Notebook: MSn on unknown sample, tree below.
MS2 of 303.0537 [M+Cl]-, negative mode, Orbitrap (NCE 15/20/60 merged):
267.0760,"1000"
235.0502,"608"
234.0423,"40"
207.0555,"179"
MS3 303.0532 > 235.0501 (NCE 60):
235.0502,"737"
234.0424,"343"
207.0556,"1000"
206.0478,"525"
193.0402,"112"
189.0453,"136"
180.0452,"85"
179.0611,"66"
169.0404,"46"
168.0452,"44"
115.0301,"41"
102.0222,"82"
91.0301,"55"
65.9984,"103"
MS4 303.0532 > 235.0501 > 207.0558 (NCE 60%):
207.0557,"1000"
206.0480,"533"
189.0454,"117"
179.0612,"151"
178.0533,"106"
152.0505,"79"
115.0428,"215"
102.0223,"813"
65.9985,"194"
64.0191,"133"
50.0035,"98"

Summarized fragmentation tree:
C15H12ClN2O3- -(CH5ClO)-> C14H7N2O2- -(CO)-> C13H7N2O-
- What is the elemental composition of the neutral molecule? C15H12N2O3
- Structure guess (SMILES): COC(=O)c1[nH]c(=O)c2ccccc2c1-c1ccc[nH]1
- Molecule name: methyl 1-oxo-4-(1H-pyrrol-2-yl)-2H-isoquinoline-3-carboxylate
